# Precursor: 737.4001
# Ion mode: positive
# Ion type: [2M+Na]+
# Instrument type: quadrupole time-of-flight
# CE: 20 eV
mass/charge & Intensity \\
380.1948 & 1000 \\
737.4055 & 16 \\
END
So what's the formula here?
C20H27N3O3
What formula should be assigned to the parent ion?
C40H54N6NaO6+
Q: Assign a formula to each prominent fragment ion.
380.1948 C20H27N3NaO3+
